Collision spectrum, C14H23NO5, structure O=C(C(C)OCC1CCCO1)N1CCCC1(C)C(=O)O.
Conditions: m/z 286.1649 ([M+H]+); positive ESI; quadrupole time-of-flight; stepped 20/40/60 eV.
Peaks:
strong (>30%): 84.0810 [C5H10N+] 85.0649 [C5H9O+] 129.0911 [C7H13O2+] 130.0870 [C6H12NO2+] 240.1602 [C13H22NO3+] 286.1652 [C14H24NO5+]
medium (5-30%): 112.0757 [C6H10NO+] 156.1029 [C8H14NO2+] 184.0975 [C9H14NO3+] 202.1082 [C9H16NO4+] 268.1563 [C14H22NO4+]
weak (<5%): 67.0543 [C5H7+] 82.0655 [C5H8N+] 101.0608 [C5H9O2+] 138.0919 [C8H12NO+] 212.1630
CCS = 160.8
